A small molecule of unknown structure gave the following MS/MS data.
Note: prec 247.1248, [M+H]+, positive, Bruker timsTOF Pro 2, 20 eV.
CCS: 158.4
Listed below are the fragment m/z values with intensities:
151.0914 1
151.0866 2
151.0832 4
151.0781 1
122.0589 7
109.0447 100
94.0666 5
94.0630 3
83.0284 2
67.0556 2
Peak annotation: 122.0589 C7H8NO+; 109.0447 C7H6F+. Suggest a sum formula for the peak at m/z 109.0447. C7H6F+. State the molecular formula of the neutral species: C14H15FN2O. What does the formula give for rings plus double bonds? 8. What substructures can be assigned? amide, nitrile, benzene ring, aryl fluoride. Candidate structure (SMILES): N#CC1(C(=O)NCc2ccc(F)cc2)CCCC1.
